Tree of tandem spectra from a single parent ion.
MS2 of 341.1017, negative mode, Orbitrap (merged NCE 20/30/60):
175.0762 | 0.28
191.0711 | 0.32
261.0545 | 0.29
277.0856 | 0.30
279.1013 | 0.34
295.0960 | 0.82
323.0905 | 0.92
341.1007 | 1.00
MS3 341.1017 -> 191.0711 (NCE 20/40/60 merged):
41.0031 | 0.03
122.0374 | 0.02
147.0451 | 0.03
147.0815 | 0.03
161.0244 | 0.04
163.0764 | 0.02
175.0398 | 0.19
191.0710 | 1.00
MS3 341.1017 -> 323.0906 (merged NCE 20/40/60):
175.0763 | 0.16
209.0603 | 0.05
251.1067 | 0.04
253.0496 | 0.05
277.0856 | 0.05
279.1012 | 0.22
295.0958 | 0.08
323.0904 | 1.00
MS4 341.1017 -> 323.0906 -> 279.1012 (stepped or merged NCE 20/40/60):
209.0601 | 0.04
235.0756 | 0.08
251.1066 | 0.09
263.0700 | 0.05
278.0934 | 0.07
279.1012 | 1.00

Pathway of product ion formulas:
C19H17O6- -(C8H6O3)-> C11H11O3-
C19H17O6- -(H2O)-> C19H15O5- -(CO2)-> C18H15O3-
Adduct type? [M-H]-
What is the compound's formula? C19H18O6
Compound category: Benzenoids > Tetralins
Connectivity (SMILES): CC1CC(=O)C2=C(C1)C1OC1C1(O)C2C(=O)c2cccc(O)c2C1O
State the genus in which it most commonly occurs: Streptomyces
